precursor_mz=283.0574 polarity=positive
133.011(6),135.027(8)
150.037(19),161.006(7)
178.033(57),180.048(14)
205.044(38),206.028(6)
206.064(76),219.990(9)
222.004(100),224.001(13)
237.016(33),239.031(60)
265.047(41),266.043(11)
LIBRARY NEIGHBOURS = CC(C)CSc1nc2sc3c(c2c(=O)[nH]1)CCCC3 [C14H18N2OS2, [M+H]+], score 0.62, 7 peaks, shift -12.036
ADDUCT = [M+H]+
NEUTRAL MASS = 282.0497
FORMULA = C12H14N2O2S2
FRAGMENTS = 265.047 C12H13N2OS2+, 239.031 C10H11N2OS2+, 222.004 C10H8NOS2+
NEUTRAL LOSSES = H2O (water) to 265.047
SMILES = O=c1[nH]c(SCCO)nc2sc3c(c12)CCCC3
INSTRUMENT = Bruker timsTOF Pro 2
COLLISION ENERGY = 40 eV
CCS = 159.9
